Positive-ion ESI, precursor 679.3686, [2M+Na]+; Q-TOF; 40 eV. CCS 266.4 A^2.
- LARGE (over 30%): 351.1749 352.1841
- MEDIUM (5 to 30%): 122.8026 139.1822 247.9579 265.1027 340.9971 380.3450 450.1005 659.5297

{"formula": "C18H24N4O2", "rdbe": "9"}
